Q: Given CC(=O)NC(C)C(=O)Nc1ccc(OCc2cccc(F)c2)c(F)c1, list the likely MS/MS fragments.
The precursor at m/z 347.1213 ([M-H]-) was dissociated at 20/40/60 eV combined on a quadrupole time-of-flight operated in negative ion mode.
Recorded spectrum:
strong (>30%): 238.076 152.015 125.029
medium (5-30%): 124.021 104.014 76.019
